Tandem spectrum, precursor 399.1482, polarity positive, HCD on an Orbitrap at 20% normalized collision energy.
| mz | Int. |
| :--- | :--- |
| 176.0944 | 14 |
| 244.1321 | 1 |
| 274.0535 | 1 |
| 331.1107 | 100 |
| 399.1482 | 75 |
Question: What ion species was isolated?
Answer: [M+H]+
Question: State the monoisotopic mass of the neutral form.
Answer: 398.1413
Question: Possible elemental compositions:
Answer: C20H22N4O3S (-0.8 ppm), C9H22ClF3N8O4 (+1.2 ppm), C21H15FN8 (+1.4 ppm), C17H20F6N2O2 (-5.0 ppm); 71 CHNOPSFCl formulas within 5 ppm
Question: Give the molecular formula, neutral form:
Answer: C20H22N4O3S
Question: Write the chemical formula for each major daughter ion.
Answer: 331.1107 C17H19N2O3S+, 176.0944 C10H12N2O+
Question: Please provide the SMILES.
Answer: Cc1ccc(S(=O)(=O)Nc2ccccc2C(=O)NCCCn2ccnc2)cc1
Question: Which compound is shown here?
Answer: N-[3-(1H-imidazol-1-yl)propyl]-2-{[(4-methylphenyl)sulfonyl]amino}benzamide
